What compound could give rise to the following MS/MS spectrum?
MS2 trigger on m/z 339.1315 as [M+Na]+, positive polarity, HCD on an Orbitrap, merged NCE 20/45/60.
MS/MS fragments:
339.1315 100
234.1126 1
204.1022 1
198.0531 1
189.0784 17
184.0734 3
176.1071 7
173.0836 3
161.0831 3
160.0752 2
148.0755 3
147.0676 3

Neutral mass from [M+Na]+: 339.1315 - 22.9892 = 316.1423 Da.
Exam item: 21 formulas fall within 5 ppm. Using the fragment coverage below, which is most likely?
C17H20N2O4 -0.1 ppm, 100%
C12H21ClN6O2 +2.6 ppm, 90%
C11H21N6O3P +3.2 ppm, 100%
C10H17FN8O3 +4.8 ppm, 100%
Result: C17H20N2O4 (-0.1 ppm, RDBE 9). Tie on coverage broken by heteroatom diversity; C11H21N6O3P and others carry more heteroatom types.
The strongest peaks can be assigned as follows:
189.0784 C11H11NO2+, loss of C6H9NNaO2
176.1071 C11H14NO+, loss of C6H6NNaO3
148.0755 C9H10NO+, loss of C8H10NNaO3
147.0676 C9H9NO+, loss of C8H11NNaO3
ID: COc1cccc2c1N(C(=O)COCc1cc(C)on1)CCC2  FORMULA: C17H20N2O4
